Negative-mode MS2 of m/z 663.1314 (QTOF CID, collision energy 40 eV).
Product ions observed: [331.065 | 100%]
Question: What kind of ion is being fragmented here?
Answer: [2M-H]-
Question: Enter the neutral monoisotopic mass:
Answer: 332.0710
Question: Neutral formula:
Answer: C12H17ClN4O3S
